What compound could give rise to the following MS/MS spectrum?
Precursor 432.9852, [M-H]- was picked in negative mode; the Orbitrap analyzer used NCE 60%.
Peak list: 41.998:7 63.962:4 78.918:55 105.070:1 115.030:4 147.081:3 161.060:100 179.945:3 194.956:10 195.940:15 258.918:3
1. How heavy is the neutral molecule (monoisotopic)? 433.9936
2. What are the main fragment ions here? 179.945 C7H3BrN-; 161.060 C10H9O2-; 78.918 Br-; 63.962 O2S-; 41.998 CNO-
3. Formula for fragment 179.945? C7H3BrN-
4. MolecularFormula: C18H15BrN2O4S
5. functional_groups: amide; nitrile; sulfonamide; benzene ring; aryl bromide
6. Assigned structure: Cc1cc2c(cc1C)C(C(=O)NS(=O)(=O)c1cc(Br)cc(C#N)c1)CO2
